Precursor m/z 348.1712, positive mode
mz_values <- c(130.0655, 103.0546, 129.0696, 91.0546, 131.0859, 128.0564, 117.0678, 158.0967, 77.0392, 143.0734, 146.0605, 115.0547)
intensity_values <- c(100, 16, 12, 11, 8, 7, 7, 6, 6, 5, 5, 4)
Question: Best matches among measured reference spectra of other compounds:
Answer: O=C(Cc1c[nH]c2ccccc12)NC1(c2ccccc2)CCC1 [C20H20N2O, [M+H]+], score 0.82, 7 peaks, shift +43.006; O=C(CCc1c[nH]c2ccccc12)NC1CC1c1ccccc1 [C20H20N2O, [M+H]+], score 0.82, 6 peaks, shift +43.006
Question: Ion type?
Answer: [M+H]+
Question: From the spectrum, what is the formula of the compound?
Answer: C21H21N3O2
Question: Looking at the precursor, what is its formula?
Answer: C21H22N3O2+
Question: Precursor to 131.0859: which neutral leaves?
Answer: C11H11N3O2
Question: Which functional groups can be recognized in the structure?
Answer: urea, benzene ring, indole, pyrrolidine
Question: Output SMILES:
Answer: O=C(NCc1cccc2cc[nH]c12)N1CCC2(C1)OCc1ccccc12
Question: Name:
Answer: N-[(1H-indol-7-yl)methyl]-3H-spiro[2-benzofuran-1,3'-pyrrolidine]-1'-carboxamide
Question: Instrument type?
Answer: Bruker timsTOF Pro 2
Question: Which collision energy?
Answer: 60 eV
Question: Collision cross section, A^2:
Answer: 188.5
